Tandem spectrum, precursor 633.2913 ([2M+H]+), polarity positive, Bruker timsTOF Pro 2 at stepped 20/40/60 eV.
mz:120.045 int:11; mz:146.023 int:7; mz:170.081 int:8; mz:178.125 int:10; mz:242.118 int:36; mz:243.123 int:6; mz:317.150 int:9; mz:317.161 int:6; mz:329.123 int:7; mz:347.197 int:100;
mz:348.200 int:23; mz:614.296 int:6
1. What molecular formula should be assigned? C17H20N2O4
2. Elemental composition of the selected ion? C34H41N4O8+
3. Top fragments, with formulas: 317.150 C17H21N2O4+; 242.118 C15H16NO2+; 146.023 C8H4NO2+; 120.045 C7H6NO+
4. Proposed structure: O=C(O)CNC(=O)c1ccc(NC(=O)CC2=CCCCC2)cc1
